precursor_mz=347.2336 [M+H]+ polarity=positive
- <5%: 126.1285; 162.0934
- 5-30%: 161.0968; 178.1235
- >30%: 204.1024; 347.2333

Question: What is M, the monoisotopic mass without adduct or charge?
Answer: 346.2256
Question: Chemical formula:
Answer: C20H30N2O3
Question: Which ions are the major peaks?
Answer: 204.1024 C12H14NO2+, 178.1235 C11H16NO+, 161.0968 C11H13O+
Question: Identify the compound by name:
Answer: 6-methoxy-N-[2-(2-methyloxan-4-yl)ethyl]-2,3,4,5-tetrahydro-1H-3-benzazepine-3-carboxamide
Question: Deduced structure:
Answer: COc1cccc2c1CCN(C(=O)NCCC1CCOC(C)C1)CC2
Question: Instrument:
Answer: Bruker timsTOF Pro 2
Question: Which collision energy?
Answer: 20 eV
Question: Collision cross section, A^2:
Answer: 179.1
